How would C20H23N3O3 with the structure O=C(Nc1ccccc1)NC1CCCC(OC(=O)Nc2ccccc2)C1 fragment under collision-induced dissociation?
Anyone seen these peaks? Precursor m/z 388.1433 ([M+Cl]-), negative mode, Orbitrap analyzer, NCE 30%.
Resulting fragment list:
92.0502 53 C6H6N-
140.0713 999 C7H10NO2-
151.0080 83
233.1296 804 C13H17N2O2-
